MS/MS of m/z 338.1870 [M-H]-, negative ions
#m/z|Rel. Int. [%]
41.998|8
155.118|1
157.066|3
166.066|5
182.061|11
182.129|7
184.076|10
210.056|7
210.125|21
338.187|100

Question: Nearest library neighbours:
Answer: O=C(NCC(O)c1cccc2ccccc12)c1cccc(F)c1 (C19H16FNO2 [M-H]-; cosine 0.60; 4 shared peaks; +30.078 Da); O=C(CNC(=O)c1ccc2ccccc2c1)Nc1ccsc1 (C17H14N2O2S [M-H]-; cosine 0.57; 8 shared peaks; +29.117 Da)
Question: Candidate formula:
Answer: C20H25N3O2
Question: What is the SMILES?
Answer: C(=O)(NCC(=O)NCC1CCN(C)CC1)c1ccc2ccccc2c1
Question: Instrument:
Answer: Orbitrap ID-X, MSn scans merged into one pseudo-MS2
Question: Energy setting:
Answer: stepped or merged NCE 20/40/45/60
